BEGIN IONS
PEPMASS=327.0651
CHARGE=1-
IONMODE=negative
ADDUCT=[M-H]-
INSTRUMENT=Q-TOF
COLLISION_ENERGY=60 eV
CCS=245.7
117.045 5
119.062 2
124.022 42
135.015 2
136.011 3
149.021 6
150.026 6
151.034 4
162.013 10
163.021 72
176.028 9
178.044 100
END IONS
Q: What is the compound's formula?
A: C12H11F3N6S
Q: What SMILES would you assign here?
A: Cc1sc2ncnc(NCc3nc(C(F)(F)F)n[nH]3)c2c1C
